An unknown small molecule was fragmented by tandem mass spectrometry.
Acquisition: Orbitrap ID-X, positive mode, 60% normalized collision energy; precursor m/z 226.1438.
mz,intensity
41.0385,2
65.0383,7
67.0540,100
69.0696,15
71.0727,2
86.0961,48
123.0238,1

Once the [M+H]+ adduct is accounted for, M = 226.1438 - 1.0073 = 225.1365 Da.
My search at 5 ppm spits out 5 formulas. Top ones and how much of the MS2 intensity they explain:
C12H19NO3 +0.1 ppm, 100%
C10H21F2NS +1.1 ppm, 38%
C6H20N5O2P +4.7 ppm, 38%
C12H19NO3 (+0.1 ppm, RDBE 4) gives the best fit to the product ions.
Working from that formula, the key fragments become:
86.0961 C5H12N+, loss of C7H8O3
69.0696 C5H9+, loss of C7H11NO3
67.0540 C5H7+, loss of C7H13NO3
65.0383 C5H5+, loss of C7H15NO3
Substructures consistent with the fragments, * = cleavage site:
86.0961 *NC(*)C(C)(C)C
69.0696 *C1CC=CC1
67.0540 *C1CC=CC1
65.0383 *C1CC=CC1
The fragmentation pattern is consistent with CC(C)(C)C(NC(=O)C1CC=CC1)C(=O)O, formula C12H19NO3.
